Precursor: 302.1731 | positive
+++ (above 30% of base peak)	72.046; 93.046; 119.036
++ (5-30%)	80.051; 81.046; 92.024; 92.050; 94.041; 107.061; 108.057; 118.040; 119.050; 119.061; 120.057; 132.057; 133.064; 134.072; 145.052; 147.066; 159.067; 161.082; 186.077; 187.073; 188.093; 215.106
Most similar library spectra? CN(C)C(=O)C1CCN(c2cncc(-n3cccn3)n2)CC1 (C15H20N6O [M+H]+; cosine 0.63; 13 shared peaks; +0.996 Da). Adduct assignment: [M+H]+. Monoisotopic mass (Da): 301.1651. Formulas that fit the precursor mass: C14H19N7O (+2.4 ppm), C10H24FN3O6 (+3.0 ppm), C13H26F3NOS (-9.6 ppm); 21 CHNOPSFCl formulas within 10 ppm. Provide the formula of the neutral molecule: C14H19N7O. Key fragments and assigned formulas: 145.052 C7H5N4+, 118.040 C6H4N3+, 107.061 C6H7N2+, 93.046 C5H5N2+, 72.046 C3H6NO+. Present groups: urea, piperazine, pyrazole. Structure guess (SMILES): c1(-n2cccn2)cncc(N2CCN(C(=O)N(C)C)CC2)n1. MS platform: Bruker timsTOF Pro 2. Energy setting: 60 eV. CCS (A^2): 161.9.
